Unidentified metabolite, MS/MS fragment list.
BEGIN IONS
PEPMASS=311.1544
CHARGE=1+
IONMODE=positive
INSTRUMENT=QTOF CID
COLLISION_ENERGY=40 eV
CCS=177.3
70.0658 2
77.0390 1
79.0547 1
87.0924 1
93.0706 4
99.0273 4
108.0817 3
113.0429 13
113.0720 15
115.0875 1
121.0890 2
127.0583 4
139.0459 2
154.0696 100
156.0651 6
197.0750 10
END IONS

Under [M+H]+, neutral M equals 311.1544 - 1.0073 = 310.1471 Da.
Tolerance 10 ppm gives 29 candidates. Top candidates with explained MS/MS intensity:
C11H23FN4O3S -1.2 ppm, 91%
C14H22N4O2S +2.5 ppm, 97%
C12H27N2O3PS -2.8 ppm, 88%
C9H20F2N8S -9.2 ppm, 79%
C11H18N8O3 -9.9 ppm, 81%
Most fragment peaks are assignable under C14H22N4O2S, so it is kept (+2.5 ppm, RDBE 6).
Sub-formulas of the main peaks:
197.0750 C9H13N2OS+, loss of C5H10N2O
154.0696 C8H12NS+, loss of C6H11N3O2
113.0720 C5H9N2O+, loss of C9H14N2OS
Q: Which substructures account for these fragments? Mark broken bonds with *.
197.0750 *C(=O)NCc1nc(C(C)(C)C)cs1
154.0696 *Cc1nc(C(C)(C)C)cs1
113.0720 *N1CC(=O)NC(C)C1
Our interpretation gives N-[(4-tert-butyl-1,3-thiazol-2-yl)methyl]-3-methyl-5-oxopiperazine-1-carboxamide (C14H22N4O2S): CC1CN(C(=O)NCc2nc(C(C)(C)C)cs2)CC(=O)N1
